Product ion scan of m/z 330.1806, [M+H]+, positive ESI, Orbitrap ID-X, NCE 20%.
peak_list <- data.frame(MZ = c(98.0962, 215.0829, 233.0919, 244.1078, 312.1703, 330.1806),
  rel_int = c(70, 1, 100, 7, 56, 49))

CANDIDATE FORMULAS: C14H27F3NO2P (+0.5 ppm), C18H23N3O3 (-1.9 ppm), C18H26ClF2N (+3.5 ppm), C13H26F3N3OS (-4.7 ppm), C12H29Cl2N5O (-4.8 ppm); 18 CHNOPSFCl formulas within 5 ppm
FORMULA: C18H23N3O3
FRAGMENTS: 312.1703 C18H22N3O2+; 244.1078 C13H14N3O2+; 98.0962 C6H12N+
RDBE: 9
GROUPS: amide; alcohol; methoxy; benzene ring; pyrrolidine; imidazole
SMILES: COc1ccc(C)cc1-n1cnc(C(=O)N2CCCC2(C)CO)c1
